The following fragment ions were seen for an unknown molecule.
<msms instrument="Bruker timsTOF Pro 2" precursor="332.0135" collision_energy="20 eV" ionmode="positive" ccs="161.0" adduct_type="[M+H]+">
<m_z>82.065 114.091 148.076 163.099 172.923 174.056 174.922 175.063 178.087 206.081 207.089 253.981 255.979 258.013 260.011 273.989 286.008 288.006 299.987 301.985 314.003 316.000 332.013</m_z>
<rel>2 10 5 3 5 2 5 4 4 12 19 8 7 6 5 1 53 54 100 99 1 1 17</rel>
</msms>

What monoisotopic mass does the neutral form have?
331.0055
Name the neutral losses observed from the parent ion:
CH4O (methanol) to 299.987, CH2O2 (formic acid (or H2O + CO)) to 286.008
Provide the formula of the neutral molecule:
C12H14BrNO5
Q: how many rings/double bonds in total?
6
Report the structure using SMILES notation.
O(C)CC1(C(=O)O)CCCN1C(=O)c1coc(Br)c1
